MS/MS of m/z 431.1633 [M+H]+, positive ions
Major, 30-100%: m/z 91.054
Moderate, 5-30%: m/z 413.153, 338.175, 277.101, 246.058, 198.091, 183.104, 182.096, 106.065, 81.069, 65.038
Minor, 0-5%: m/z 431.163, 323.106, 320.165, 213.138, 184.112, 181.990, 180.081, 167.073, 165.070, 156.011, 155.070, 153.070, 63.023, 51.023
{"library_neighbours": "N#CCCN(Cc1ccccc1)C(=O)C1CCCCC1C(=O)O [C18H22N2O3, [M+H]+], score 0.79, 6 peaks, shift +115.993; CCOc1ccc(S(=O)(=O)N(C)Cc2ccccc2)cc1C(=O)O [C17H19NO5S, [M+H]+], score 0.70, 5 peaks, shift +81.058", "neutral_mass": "430.1562", "candidate_formulas": "C12H24F2N8O5S (+0.4 ppm), C22H26N2O5S (-0.5 ppm), C22H29ClF2O2S (+3.6 ppm), C22H23FN2O6 (+4.7 ppm); 105 CHNOPSFCl formulas within 5 ppm", "formula": "C22H26N2O5S", "precursor_ion": "C22H27N2O5S+", "diagnostic_ions": "91.054 = benzyl/tropylium", "groups": "carboxylic acid, amide, sulfonamide, benzene ring", "name": "2-[(4-{[benzyl(methyl)amino]sulfonyl}anilino)carbonyl]cyclohexanecarboxylic acid", "smiles": "CN(Cc1ccccc1)S(=O)(=O)c1ccc(NC(=O)C2CCCCC2C(=O)O)cc1", "instrument": "Orbitrap ID-X, MSn scans merged into one pseudo-MS2", "collision_energy": "stepped or merged NCE 15/20/40/60"}
